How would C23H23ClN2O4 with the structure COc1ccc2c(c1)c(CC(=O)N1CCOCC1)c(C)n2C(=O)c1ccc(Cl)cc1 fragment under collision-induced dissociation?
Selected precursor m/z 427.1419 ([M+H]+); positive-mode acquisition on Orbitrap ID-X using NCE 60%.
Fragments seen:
88.0755:3 = C4H10NO+
129.0101:10
138.9945:100 = C7H4ClO+
